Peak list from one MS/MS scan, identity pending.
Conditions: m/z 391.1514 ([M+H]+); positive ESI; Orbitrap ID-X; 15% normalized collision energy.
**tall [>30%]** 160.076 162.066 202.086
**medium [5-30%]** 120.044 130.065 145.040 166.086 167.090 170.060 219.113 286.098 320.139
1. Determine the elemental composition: C20H18N6O3
2. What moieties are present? ester, amide, methoxy, benzene ring, indole
3. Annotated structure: COC(=O)C(Cc1c[nH]c2ccccc12)NC(=O)c1ccccc1-n1cnnn1
